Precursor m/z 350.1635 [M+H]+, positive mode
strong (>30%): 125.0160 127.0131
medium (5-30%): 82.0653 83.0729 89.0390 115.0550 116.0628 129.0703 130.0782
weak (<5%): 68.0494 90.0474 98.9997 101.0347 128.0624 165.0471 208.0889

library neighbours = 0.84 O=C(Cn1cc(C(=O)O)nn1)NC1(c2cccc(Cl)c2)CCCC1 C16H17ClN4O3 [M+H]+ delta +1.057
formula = C18H24ClN3O2
smiles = C(C)(C)OCc1noc(CN2CCCCC2c2ccc(Cl)cc2)n1
name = 2-(4-chlorophenyl)-1-({3-[(propan-2-yloxy)methyl]-1,2,4-oxadiazol-5-yl}methyl)piperidine
instrument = Bruker timsTOF Pro 2
collision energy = 60 eV
ccs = 184.9
